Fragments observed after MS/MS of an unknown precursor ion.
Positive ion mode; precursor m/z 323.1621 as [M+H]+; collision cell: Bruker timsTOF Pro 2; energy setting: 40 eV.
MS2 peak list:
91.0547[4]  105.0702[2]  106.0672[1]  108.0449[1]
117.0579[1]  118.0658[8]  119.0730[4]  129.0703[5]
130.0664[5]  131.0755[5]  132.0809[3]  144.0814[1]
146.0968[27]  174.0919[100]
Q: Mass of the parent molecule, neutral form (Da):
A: 322.1542
Q: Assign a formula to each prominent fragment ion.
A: 174.0919 C11H12NO+, 146.0968 C10H12N+, 130.0664 C9H8N+, 129.0703 C10H9+, 118.0658 C8H8N+
Q: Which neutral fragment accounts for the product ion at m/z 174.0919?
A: C6H7N5
Q: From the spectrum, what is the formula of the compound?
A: C17H18N6O
Q: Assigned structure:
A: Cn1ncc2c(NCc3cccc(N4CCCC4=O)c3)ncnc21
